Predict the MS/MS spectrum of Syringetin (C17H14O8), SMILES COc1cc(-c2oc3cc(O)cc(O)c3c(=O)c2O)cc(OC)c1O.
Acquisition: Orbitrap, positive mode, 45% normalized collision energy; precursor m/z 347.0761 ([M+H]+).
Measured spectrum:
139.0389 | 0.39
153.0181 | 0.64
153.0545 | 0.43
165.0183 | 0.25
181.0496 | 0.18
258.0523 | 0.69
259.0601 | 0.29
269.0448 | 0.21
285.0396 | 0.19
286.0476 | 0.73
287.0553 | 1.00
303.0503 | 0.23
314.0427 | 0.14
315.0499 | 0.20
331.0448 | 0.54
332.0528 | 0.13
347.0761 | 0.45
